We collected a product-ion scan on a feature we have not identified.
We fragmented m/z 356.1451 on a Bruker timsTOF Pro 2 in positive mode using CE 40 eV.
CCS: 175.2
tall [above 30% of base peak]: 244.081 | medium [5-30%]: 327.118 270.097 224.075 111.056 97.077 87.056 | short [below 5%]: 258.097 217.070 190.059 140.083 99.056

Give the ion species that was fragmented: [M+H]+. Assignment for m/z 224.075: C9H8F2N5+. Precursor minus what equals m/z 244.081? C5H8N2O. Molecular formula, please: C14H16F3N7O. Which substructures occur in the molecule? aniline nitrogen, urea, trifluoromethyl. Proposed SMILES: Cc1c(N2CC(N3CCNC3=O)C2)nn2c(C(F)(F)F)nnc2c1C.
